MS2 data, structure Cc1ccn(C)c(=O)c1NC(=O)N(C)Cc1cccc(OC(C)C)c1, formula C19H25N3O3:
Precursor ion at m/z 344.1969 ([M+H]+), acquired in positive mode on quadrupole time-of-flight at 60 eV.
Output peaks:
# m/z	Abund	Ion
77.039	22	C6H5+
79.054	11	C6H7+
82.065	21	C5H8N+
107.049	100	C7H7O+
109.076	82	C6H9N2+
110.060	18	C6H8NO+
137.071	60	C7H9N2O+
165.066	64	C8H9N2O2+
Collision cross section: 182.8
